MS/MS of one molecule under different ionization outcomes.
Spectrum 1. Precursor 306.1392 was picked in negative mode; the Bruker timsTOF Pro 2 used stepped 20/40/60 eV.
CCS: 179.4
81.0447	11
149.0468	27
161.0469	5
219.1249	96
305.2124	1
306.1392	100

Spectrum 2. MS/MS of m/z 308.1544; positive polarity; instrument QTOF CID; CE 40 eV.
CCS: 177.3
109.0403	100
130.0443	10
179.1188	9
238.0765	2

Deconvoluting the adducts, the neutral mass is 307.1465 from 306.1392 as [M-H]-; 307.1471 from 308.1544 as [M+H]+.
Question: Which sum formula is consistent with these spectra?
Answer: C14H21N5OS
Question: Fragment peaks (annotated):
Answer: from the [M+H]+ precursor, 179.1188 C10H15N2O+, 130.0443 C4H8N3S+, 109.0403 C5H5N2O+
Question: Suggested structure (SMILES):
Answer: CCc1nnc(NC(=O)c2cc(C)n(C(CC)CC)n2)s1
